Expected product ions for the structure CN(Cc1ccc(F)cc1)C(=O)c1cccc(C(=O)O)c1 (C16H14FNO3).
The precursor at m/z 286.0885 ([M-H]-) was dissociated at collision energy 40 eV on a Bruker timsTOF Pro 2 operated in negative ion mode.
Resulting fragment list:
s, > 30 %: 149.0287; 164.0516
m, 5–30 %: 77.0403; 116.0492; 120.0243; 134.0415; 134.0602; 136.0557; 144.0448; 164.0600; 165.0694; 183.0606
w, ≤ 5 %: 76.0322; 133.0517; 165.0735
Ion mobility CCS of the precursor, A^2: 170.8
